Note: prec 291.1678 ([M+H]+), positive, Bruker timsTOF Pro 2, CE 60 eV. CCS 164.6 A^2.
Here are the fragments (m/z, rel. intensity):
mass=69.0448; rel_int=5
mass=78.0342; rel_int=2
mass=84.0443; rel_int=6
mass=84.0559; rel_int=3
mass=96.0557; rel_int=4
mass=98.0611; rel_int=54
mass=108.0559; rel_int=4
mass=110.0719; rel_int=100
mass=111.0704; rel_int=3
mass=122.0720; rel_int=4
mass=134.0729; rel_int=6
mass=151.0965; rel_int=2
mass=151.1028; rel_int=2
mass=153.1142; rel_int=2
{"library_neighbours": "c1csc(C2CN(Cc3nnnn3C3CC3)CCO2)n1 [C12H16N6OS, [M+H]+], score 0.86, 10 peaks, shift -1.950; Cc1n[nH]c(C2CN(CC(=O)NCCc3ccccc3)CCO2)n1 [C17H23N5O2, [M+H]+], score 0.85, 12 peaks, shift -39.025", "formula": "C12H18N8O", "rdbe": "8", "smiles": "Cc1n[nH]c(C2CN(Cc3nnnn3C3CC3)CCO2)n1"}
